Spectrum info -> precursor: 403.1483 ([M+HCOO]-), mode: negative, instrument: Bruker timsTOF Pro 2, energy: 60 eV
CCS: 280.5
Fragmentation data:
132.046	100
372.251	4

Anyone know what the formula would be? C17H21F3N2O3
Annotate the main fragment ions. 132.046 C8H6NO-
Annotation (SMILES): Cc1cccc2c1OCCC2NC(=O)N1CCOC(C(F)(F)F)C1C
Substance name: 3-methyl-N-[(4R)-8-methyl-3,4-dihydro-2H-1-benzopyran-4-yl]-2-(trifluoromethyl)morpholine-4-carboxamide
